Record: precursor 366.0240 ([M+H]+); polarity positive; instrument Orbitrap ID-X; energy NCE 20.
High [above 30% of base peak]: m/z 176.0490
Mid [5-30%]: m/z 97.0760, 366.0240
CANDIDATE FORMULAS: C13H14Cl2FN3O2S (-0.2 ppm), C13H11Cl2F6N (-1.5 ppm), C14H15Cl2FNO3P (+4.5 ppm); 75 CHNOPSFCl formulas within 5 ppm
FORMULA: C13H14Cl2FN3O2S
SMILES: Cc1cnn(C)c1S(=O)(=O)NC(C)c1cc(F)c(Cl)cc1Cl
